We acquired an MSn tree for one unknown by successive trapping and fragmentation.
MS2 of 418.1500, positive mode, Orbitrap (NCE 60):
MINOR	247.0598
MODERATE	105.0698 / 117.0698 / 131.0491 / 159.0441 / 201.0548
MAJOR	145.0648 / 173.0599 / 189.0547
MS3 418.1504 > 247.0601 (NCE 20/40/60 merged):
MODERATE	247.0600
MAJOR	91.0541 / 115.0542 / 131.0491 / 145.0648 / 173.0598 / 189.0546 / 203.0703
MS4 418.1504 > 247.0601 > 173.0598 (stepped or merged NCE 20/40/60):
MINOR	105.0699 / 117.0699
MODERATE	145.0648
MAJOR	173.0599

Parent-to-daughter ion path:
C21H24NO8+ -(C8H13NO3)-> C13H11O5+ -(C2H2O3)-> C11H9O2+
ADDUCT	[M+NH4]+
FORMULA	C21H20O8
CLASS	Lignans, neolignans and related compounds / Lignan lactones
SMILES	COc1cc(C2c3cc4c(c(O)c3CC3COC(=O)C32)OCO4)cc(OC)c1O
NAME	4-hydroxy-9-(4-hydroxy-3,5-dimethoxy-phenyl)-5a,6,8a,9-tetrahydro-5H-isobenzofuro[6,5-f][1,3]benzodioxol-8-one
REPORTED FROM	Podophyllum peltatum, Sinopodophyllum hexandrum, Linum flavum and 21 more
